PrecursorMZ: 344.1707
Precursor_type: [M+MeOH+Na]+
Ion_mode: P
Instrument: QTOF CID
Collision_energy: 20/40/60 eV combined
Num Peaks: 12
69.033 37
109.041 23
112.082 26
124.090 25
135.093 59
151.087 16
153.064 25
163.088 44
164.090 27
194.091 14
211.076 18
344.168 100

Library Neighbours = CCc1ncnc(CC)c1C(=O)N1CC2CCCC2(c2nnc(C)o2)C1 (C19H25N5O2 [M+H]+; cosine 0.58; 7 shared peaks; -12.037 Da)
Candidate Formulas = C13H24ClN3O2 (-1.5 ppm), C9H22F3N5S (+1.6 ppm), C14H19N5O2 (+4.8 ppm), C11H23ClF3N3 (+6.9 ppm), C9H17F2N9 (-7.7 ppm); 15 CHNOPSFCl formulas within 10 ppm
Formula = C14H19N5O2
Precursor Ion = C15H23N5NaO3+
Groups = amide; tertiary amine; urea; pyridine; piperazine
Smiles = O=C1NCC(C(=O)N2CCN(Cc3ccccn3)CC2)N1
